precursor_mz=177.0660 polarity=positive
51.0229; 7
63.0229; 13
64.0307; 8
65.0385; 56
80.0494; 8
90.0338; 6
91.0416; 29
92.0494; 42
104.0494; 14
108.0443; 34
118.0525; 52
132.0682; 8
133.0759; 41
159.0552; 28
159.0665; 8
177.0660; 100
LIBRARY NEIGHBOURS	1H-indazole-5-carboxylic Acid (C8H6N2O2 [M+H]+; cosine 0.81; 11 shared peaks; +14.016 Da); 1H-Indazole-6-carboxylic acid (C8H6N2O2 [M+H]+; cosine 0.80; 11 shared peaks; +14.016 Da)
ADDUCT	[M+H]+
FORMULA	C9H8N2O2
PRECURSOR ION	C9H9N2O2+
NEUTRAL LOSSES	H2O (water) to 159.0552; CO2 (carbon dioxide) to 133.0759
GROUPS	carboxylic acid; benzene ring; pyrazole
NAME	3-Methyl-1H-indazole-5-carboxylic acid
SMILES	Cc1[nH]nc2ccc(C(=O)O)cc12
INSTRUMENT	Orbitrap ID-X, MSn scans merged into one pseudo-MS2
COLLISION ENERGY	stepped or merged NCE 20/40/45/60
